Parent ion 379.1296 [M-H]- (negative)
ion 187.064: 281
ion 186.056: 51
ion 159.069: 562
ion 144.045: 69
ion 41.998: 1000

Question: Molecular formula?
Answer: C21H20N2O5
Question: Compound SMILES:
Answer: CCc1c(C(=O)C(N)=O)c2c(OCC(=O)O)cccc2n1Cc1ccccc1
Question: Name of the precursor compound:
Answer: Varespladib
Question: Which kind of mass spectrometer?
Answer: Orbitrap ID-X
Question: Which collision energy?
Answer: NCE 60%
